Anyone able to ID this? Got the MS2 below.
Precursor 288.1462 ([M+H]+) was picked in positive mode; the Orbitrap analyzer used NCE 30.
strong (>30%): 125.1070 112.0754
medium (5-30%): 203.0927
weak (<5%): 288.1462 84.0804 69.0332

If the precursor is [M+H]+, then M = 288.1462 - 1.0073 = 287.1389 Da.
The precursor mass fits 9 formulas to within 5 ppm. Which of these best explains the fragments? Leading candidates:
C11H18FN5O3 -1.5 ppm, 84%
C14H17N5O2 +2.4 ppm, 100%
C12H22N3O3P -3.3 ppm, 84%
C13H22ClN3O2 -3.9 ppm, 84%
Top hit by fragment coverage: C14H17N5O2 [+2.4 ppm, RDBE 9]
Fragment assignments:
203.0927 C10H11N4O+, loss of C4H7NO
125.1070 C7H13N2+, loss of C7H5N3O2
112.0754 C6H10NO+, loss of C8H8N4O
84.0804 C5H10N+, loss of C9H8N4O2
Rough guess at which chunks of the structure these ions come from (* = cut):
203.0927 *CCN(C)C(=O)c1cccc2ncnn12
112.0754 *CCN1CCCC1=O
Final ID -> CN(CCN1CCCC1=O)C(=O)c1cccc2ncnn12 | C14H17N5O2
